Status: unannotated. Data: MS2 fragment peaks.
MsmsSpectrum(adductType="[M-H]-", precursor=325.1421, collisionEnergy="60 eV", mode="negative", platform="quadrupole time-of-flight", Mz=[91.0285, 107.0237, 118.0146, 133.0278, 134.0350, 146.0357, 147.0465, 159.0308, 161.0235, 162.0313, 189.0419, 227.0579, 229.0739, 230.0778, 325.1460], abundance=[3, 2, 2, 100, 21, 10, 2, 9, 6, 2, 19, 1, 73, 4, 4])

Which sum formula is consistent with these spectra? C16H18N6O2. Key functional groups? amide, pyridine, pyrrolidine, imidazole, pyrazole. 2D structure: Cn1cc(CC2CCN(C(=O)c3cnc4[nH]c(=O)[nH]c4c3)C2)cn1. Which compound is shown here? 6-{3-[(1-methyl-1H-pyrazol-4-yl)methyl]pyrrolidine-1-carbonyl}-1H,2H,3H-imidazo[4,5-b]pyridin-2-one.
